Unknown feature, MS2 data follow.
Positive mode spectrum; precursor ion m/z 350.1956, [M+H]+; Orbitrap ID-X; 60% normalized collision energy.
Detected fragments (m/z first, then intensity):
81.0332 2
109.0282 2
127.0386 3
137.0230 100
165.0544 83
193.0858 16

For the [M+H]+ case the neutral comes to 350.1956 - 1.0073 = 349.1883 Da.
Got 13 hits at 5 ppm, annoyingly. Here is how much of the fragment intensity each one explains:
C17H29F2NO2S -1.1 ppm, 100%
C13H28N5O4P +1.2 ppm, 3%
C19H27NO5 -1.7 ppm, 100%
C10H26F3N7OS +3.3 ppm, 98%
Coverage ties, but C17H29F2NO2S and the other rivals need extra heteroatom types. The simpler C19H27NO5 is right (-1.7 ppm; RDBE 7).
So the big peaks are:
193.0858 C11H13O3+, loss of C8H15NO2
165.0544 C9H9O3+, loss of C10H19NO2
137.0230 C7H5O3+, loss of C12H23NO2
It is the C19H27NO5 compound drawn as CCOC(=O)C1CCCN(C(=O)c2ccc(OCC)c(OCC)c2)C1.
